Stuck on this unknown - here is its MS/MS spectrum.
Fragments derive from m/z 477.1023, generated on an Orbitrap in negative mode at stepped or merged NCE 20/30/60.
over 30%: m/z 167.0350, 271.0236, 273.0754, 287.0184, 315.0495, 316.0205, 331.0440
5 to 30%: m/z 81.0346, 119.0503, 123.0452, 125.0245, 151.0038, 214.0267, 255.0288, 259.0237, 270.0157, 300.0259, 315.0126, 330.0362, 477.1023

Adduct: [M-H]-
Formula: C22H22O12
Name: Mearnsitrin
Smiles: OC1C(C)OC(Oc2c(-c3cc(O)c(OC)c(O)c3)oc3cc(O)cc(O)c3c2=O)C(O)C1O
Reported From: Syzygium samarangense, Acacia silvestris and 5 more
